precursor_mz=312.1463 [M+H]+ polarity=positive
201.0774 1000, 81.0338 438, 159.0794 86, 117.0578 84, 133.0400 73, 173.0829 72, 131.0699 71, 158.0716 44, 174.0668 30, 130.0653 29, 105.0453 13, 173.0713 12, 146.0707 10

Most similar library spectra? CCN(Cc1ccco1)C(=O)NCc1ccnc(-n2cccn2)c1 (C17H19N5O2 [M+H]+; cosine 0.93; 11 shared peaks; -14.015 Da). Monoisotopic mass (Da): 311.1382. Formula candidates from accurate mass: C8H19ClFN9O (+1.6 ppm), C16H17N5O2 (+2.6 ppm), C8H18F5N5O2 (+3.1 ppm), C11H17F4N5O (+6.8 ppm); 28 CHNOPSFCl formulas within 10 ppm. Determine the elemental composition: C16H17N5O2. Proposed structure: c1(CNC(=O)N(C)Cc2ccco2)ccnc(-n2cccn2)c1. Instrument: Bruker timsTOF Pro 2. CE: 40 eV. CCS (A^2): 173.0.
